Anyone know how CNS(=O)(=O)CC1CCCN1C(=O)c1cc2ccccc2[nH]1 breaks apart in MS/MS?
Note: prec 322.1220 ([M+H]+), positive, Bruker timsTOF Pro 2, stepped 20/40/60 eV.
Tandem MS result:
70.0657;5%, 84.0812;18%, 89.0392;33%, 116.0503;35%, 144.0451;100%, 148.0430;7%, 179.0857;12%, 205.0643;4%, 227.1178;10%, 291.0805;80%, 293.0777;4%
CCS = 172.4
